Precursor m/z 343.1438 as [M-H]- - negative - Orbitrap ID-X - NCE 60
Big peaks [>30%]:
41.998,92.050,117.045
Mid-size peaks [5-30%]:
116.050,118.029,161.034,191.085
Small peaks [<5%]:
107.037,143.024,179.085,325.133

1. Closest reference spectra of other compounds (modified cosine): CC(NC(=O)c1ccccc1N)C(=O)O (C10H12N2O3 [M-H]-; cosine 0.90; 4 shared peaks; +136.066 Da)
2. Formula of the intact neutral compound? C22H20N2O2
3. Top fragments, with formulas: 117.045 C7H5N2-, 92.050 C6H6N-, 41.998 CNO-
4. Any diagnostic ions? 41.998 = cyanate
5. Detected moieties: amide, benzene ring
6. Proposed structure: N(C(=O)c1ccccc1CCc1ccccc1)c1ccccc1C(N)=O
